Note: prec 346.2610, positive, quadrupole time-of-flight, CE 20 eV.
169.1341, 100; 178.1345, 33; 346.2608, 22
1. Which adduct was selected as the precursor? [M+H]+
2. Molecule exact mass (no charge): 345.2529
3. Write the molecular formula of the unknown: C19H31N5O
4. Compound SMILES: c1(CN2CCN(C(=O)NCC(C)CN3CCCC3)CC2)ccccn1
